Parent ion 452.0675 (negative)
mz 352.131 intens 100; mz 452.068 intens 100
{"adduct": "[M+Cl]-", "neutral_mass": "417.0995", "formula": "C19H19N3O6S", "precursor_ion": "C19H19ClN3O6S-", "groups": "amide; lactam; sulfonamide; benzene ring; piperazine; furan", "smiles": "O=C(c1cccc(N2C(=O)CCS2(=O)=O)c1)N1CCN(C(=O)c2ccco2)CC1", "instrument": "Orbitrap ID-X", "collision_energy": "stepped or merged NCE 15/20/60"}
